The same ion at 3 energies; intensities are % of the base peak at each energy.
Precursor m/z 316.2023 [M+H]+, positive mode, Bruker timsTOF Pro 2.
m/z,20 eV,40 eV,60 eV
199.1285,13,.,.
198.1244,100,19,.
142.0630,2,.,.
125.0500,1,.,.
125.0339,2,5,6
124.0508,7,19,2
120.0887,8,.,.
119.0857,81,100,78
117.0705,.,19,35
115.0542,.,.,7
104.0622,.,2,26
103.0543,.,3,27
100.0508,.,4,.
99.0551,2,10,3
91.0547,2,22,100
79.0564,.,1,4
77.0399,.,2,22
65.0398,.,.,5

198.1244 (C9H16N3O2+) dominates at low energy and 91.0547 (C7H7+) at high energy.
Fragment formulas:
198.1244 C9H16N3O2+; 124.0508 C5H6N3O+; 119.0857 C9H11+; 117.0705 C9H9+; 104.0622 C8H8+; 103.0543 C8H7+; 91.0547 C7H7+; 77.0399 C6H5+
Elemental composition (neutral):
C18H25N3O2
Propose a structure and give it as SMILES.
Cc1nnc(CC(=O)N(CC(C)C)C(C)c2ccccc2C)o1
Structure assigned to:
2-(5-methyl-1,3,4-oxadiazol-2-yl)-N-[1-(2-methylphenyl)ethyl]-N-(2-methylpropyl)acetamide
